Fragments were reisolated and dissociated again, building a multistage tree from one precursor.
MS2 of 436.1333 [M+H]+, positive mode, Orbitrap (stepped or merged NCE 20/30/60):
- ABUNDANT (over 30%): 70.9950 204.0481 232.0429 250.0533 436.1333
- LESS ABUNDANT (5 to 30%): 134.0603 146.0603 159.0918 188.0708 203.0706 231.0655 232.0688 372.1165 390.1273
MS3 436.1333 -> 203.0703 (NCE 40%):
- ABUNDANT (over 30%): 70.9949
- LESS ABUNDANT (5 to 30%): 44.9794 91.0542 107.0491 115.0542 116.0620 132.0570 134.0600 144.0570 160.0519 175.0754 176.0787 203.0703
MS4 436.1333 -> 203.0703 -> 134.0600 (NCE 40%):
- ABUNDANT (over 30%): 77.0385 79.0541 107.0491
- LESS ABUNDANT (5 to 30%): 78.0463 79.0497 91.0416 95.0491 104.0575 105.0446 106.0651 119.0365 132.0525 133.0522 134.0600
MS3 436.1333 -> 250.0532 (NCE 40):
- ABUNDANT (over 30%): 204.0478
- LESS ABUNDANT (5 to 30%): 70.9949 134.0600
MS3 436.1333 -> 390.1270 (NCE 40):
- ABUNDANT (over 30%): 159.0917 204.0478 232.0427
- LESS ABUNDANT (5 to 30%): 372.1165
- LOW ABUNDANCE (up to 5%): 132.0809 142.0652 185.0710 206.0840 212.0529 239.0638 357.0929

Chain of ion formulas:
C23H22N3O4S+ -(CH2O2)-> C22H20N3O2S+
Question: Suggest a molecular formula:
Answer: C23H21N3O4S
Question: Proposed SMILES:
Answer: C(Cc1c[nH]c2ccccc12)(NC(=O)Cc1csc(-c2ccccc2OC)n1)C(=O)O
